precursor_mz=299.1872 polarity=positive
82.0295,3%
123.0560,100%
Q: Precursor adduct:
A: [M+H]+
Q: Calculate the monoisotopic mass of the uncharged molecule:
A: 298.1794
Q: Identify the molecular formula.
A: C17H22N4O
Q: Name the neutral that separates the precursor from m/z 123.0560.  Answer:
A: C11H16N2
Q: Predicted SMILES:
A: Cc1nn(C)cc1C(=O)N1CCCC(Nc2ccccc2)C1
Q: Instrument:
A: Bruker timsTOF Pro 2
Q: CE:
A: 60 eV
Q: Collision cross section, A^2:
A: 172.7
